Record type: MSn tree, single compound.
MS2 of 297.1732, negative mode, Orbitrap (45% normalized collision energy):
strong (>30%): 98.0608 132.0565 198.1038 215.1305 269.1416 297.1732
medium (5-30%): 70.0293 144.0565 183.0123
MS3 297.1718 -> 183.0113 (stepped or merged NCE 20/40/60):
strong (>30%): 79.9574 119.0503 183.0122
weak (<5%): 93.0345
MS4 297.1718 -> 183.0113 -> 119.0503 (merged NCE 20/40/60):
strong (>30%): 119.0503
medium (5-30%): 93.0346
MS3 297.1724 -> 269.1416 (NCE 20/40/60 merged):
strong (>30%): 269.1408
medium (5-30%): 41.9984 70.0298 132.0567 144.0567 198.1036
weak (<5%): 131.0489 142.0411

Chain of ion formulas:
C17H21N4O- -(C2H4)-> C15H17N4O-
1. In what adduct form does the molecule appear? [M-H]-
2. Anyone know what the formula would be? C17H22N4O
3. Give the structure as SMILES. O=C(NC1CCN(c2nc3ccccc3[nH]2)CC1)C1CCC1
